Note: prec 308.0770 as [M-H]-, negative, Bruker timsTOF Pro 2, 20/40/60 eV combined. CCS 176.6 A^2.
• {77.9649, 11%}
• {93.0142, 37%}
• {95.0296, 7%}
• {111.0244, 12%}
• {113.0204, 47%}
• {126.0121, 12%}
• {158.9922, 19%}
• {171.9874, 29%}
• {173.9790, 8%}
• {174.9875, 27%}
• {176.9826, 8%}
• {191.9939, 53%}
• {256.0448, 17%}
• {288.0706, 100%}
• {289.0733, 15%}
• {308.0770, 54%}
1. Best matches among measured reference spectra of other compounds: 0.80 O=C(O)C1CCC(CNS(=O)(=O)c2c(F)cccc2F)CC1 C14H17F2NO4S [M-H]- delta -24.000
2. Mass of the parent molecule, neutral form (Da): 309.0846
3. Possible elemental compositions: C10H19F4NOS2 (-0.5 ppm), C12H17F2NO4S (-1.2 ppm), C10H19N3O4S2 (+8.3 ppm); 49 CHNOPSFCl formulas within 10 ppm
4. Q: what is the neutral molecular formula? C12H17F2NO4S
5. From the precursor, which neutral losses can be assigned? FH (hydrogen fluoride) to 288.0706
6. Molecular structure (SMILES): COCCC(C)(O)CNS(=O)(=O)c1ccc(F)cc1F
